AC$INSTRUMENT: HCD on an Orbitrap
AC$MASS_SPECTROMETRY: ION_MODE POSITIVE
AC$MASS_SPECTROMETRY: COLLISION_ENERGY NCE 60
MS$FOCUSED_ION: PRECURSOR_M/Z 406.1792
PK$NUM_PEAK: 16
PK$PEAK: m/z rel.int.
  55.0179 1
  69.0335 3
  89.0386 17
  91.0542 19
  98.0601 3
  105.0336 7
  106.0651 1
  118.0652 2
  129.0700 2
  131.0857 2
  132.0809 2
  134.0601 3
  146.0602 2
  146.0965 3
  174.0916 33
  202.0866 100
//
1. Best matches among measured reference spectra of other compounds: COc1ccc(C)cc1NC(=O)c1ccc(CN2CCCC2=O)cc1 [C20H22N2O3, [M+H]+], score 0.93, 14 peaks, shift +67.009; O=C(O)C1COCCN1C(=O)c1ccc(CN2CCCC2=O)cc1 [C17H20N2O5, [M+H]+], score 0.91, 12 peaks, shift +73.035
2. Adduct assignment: [M+H]+
3. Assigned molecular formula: C20H27N3O4S
4. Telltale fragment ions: 105.0336 = benzoyl, 91.0542 = benzyl/tropylium
5. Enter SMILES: c1cc(C(=O)N2CCCC(N3CCCS3(=O)=O)C2)ccc1CN1CCCC1=O
